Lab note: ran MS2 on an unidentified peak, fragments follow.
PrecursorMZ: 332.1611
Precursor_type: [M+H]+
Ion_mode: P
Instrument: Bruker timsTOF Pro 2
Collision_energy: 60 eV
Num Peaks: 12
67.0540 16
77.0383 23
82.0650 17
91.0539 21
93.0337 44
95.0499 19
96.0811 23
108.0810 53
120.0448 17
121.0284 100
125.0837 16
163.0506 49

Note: [M+H]+ assumed; M = 332.1611 - 1.0073 = 331.1538 Da.
Candidate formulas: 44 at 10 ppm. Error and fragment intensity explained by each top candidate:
C10H21N9O2S -0.2 ppm, 100%
C17H21N3O4 +1.9 ppm, 100%
C15H26NO5P -3.1 ppm, 100%
C11H22N7O3P +5.0 ppm, 100%
Tie-break: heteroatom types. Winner C17H21N3O4 (+1.9 ppm, RDBE 9); runner-up C10H21N9O2S needs more element kinds.
Given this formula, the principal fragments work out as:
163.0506 C8H7N2O2+, loss of C9H15NO2
108.0810 C7H10N+, loss of C10H12N2O4
96.0811 C6H10N+, loss of C11H12N2O4
95.0499 C6H7O+, loss of C11H15N3O3
93.0337 C6H5O+, loss of C11H17N3O3
91.0539 C7H7+, loss of C10H15N3O4
77.0383 C6H5+, loss of C11H17N3O4; phenyl
Compound: 3-{5-[({1,8-dioxaspiro[4.5]decan-4-yl}amino)methyl]-1,3,4-oxadiazol-2-yl}phenol. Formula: C17H21N3O4. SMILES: Oc1cccc(-c2nnc(CNC3CCOC34CCOCC4)o2)c1.
